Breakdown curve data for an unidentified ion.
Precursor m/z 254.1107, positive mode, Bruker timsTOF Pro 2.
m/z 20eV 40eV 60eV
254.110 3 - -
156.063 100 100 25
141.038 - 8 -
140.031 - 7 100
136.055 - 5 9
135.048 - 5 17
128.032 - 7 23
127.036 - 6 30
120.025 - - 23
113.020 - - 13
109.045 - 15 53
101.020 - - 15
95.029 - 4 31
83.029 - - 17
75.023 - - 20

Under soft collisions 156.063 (C8H8F2N+) leads; under hard collisions 140.031 (C7H4F2N+) leads.
Adduct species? [M+H]+. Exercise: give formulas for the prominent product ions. 156.063 C8H8F2N+, 140.031 C7H4F2N+, 135.048 C8H6FN+, 128.032 C6H4F2N+, 127.036 C7H5F2+, 120.025 C7H3FN+, 113.020 C6H3F2+, 109.045 C7H6F+. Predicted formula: C12H13F2N3O. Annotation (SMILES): CN(CC(=O)NCCC#N)c1c(F)cccc1F.
